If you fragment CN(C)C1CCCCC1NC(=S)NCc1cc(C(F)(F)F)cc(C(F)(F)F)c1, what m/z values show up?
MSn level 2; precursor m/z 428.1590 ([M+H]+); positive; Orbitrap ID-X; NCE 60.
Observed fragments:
m_z = [46.0651, 56.0494, 79.0541, 81.0697, 84.0806, 98.0962, 126.1275, 143.1541, 185.1107, 227.0291, 303.0388, 383.1011]
height = [0.039, 0.162, 0.107, 0.842, 0.061, 1.000, 0.571, 0.121, 0.038, 0.495, 0.059, 0.300]
assignment = ["C2H8N+", "C3H6N+", "C6H7+", "C6H9+", "C5H10N+", "C6H12N+", "C8H16N+", "C8H19N2+", "C9H17N2S+", "", "", "C16H17F6N2S+"]
